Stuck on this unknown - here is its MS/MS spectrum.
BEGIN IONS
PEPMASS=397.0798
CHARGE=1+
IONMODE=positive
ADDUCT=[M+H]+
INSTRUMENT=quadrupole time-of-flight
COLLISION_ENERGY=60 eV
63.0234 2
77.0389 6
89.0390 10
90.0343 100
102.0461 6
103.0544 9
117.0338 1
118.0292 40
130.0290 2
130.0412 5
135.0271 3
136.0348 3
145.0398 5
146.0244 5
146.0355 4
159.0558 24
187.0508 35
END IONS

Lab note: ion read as [M+H]+, so M = 397.0798 - 1.0073 = 396.0725 Da.
224 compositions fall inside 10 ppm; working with C19H16N4O2S2 (+2.7 ppm; RDBE 14).
Consistent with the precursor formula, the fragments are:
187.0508 C10H7N2O2+, loss of C9H10N2S2
159.0558 C9H7N2O+, loss of C10H10N2OS2
145.0398 C8H5N2O+, loss of C11H12N2OS2
118.0292 C7H4NO+, loss of C12H13N3OS2
90.0343 C6H4N+, loss of C13H13N3O2S2
89.0390 C7H5+, loss of C12H12N4O2S2
77.0389 C6H5+, loss of C13H12N4O2S2; phenyl
Fragmentation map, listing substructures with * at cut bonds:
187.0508 *C(=O)c1ccc(-c2nnc(C)o2)cc1
159.0558 *c1ccc(-c2nnc(C)o2)cc1
145.0398 *c1ccc(-c2nnc(*)o2)cc1
118.0292 *NC(=O)c1ccc(*)cc1
The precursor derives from 4-(5-methyl-1,3,4-oxadiazol-2-yl)-N-[5-methyl-4-(5-methylthiophen-2-yl)-1,3-thiazol-2-yl]benzamide (C19H16N4O2S2), SMILES Cc1nnc(-c2ccc(C(=O)Nc3nc(-c4ccc(C)s4)c(C)s3)cc2)o1.
